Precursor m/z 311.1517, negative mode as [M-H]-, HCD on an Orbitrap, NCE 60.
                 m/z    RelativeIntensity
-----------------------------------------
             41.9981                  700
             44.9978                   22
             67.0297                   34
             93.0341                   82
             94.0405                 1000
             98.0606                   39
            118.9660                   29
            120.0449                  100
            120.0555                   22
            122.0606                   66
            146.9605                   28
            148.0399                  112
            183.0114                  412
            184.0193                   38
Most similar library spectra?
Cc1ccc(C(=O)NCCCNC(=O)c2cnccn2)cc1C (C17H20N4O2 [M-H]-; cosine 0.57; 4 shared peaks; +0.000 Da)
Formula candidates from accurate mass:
C17H20N4O2 (+1.1 ppm), C11H26Cl2N6 (-2.0 ppm), C15H25N2O3P (-4.2 ppm); 15 CHNOPSFCl formulas within 5 ppm
Which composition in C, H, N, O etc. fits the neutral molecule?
C17H20N4O2
Annotated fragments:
148.0399 C8H6NO2-; 122.0606 C7H8NO-; 120.0449 C7H6NO-; 98.0606 C5H8NO-; 94.0405 C4H4N3-; 93.0341 C6H5O-; 41.9981 CNO-
Diagnostic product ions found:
41.9981 = cyanate
Which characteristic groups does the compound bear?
amide; phenol; benzene ring; piperidine
Top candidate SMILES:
O=C(NCc1cccc(O)c1)C1CCN(c2cnccn2)CC1
